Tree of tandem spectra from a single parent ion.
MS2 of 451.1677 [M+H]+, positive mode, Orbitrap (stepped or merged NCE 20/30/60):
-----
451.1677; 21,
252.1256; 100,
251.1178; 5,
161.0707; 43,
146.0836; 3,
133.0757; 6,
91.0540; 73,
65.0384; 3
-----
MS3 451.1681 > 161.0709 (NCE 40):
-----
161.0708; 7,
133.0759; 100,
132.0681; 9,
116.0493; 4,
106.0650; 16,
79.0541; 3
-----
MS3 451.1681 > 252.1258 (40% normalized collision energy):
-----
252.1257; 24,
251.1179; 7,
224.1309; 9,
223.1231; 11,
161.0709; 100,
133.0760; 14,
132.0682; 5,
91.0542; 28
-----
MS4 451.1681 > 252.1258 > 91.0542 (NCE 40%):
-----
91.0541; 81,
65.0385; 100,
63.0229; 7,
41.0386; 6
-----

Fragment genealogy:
C25H27N2O4S+ -(C16H18O3S)-> C9H9N2O+
Formula: C25H26N2O4S
Propose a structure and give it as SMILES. CCOc1ccc(C)cc1S(=O)(=O)Nc1ccc2c(c1)CCC(=O)N2Cc1ccccc1
